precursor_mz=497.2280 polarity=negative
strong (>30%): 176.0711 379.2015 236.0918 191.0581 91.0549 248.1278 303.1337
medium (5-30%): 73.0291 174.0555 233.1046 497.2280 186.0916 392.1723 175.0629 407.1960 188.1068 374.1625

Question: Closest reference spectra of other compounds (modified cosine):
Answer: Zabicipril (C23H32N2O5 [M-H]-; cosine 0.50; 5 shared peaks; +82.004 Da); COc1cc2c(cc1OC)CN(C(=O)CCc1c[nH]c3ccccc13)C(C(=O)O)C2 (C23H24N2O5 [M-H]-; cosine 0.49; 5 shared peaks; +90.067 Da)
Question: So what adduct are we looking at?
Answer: [M-H]-
Question: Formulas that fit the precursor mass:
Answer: C16H35F4N6O5P (+2.0 ppm), C27H34N2O7 (-2.7 ppm), C26H32F2N6S (-4.9 ppm); 120 CHNOPSFCl formulas within 5 ppm
Question: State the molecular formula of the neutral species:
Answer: C27H34N2O7
Question: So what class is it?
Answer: Organic acids and derivatives > Carboxylic acids and derivatives > Amino acids, peptides, and analogues
Question: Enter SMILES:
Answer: CCOC(=O)C(CCc1ccccc1)NC(C)C(=O)N1Cc2cc(OC)c(OC)cc2CC1C(=O)O
Question: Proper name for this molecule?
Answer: Moexipril
Question: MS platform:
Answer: Orbitrap ID-X
Question: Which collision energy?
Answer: NCE 30
